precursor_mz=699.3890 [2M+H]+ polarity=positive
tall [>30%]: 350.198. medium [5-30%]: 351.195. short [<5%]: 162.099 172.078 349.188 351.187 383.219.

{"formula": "C20H23N5O", "fragments": "350.198 C20H24N5O+", "smiles": "O=C(NC1CCN(c2ncccn2)CC1)c1cccc(N2CC=CC2)c1", "instrument": "Bruker timsTOF Pro 2", "collision_energy": "20 eV", "ccs": "265.2"}
